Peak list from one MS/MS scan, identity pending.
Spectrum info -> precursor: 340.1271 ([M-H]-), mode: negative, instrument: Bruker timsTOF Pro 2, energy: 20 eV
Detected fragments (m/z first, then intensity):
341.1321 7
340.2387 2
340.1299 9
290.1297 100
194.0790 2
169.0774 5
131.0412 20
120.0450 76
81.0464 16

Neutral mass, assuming [M-H]-: 340.1271 + 1.0073 = 341.1344 Da.
Mass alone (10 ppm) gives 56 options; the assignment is C19H17F2N3O, error +1.2 ppm, RDBE 12.
Working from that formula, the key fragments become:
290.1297 C18H16N3O-, loss of CF2
169.0774 C11H9N2-, loss of C8H7F2NO
131.0412 C5H5F2N2-, loss of C14H11NO
120.0450 C7H6NO-, loss of C12H10F2N2
Parts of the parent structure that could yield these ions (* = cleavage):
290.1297 *n1ccnc1CC(NC(=O)c1ccccc1)c1ccccc1
169.0774 *C(Cc1nccn1*)c1ccccc1
131.0412 *Cc1nccn1C(F)F
120.0450 *NC(=O)c1ccccc1
Taken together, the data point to O=C(NC(Cc1nccn1C(F)F)c1ccccc1)c1ccccc1 (C19H17F2N3O).
